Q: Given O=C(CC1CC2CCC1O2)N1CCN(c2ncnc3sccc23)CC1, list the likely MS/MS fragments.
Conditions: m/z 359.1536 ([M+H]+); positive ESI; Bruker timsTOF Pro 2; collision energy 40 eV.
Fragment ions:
**w (0-5%)** 219.069 [C10H11N4S+], 93.070 [C7H9+], 79.055 [C6H7+], 359.152 [C18H23N4O2S+], 151.033, 95.049 [C6H7O+], 164.108 [C10H14NO+], 77.039 [C6H5+]
**m (5-30%)** 247.065 [C11H11N4OS+], 204.060 [C10H10N3S+], 208.134 [C12H18NO2+], 121.066 [C8H9O+], 205.056 [C9H9N4S+], 341.144 [C18H21N4OS+]
**s (30-100%)** 221.086 [C10H13N4S+], 178.044 [C8H8N3S+]
Collision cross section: 174.8
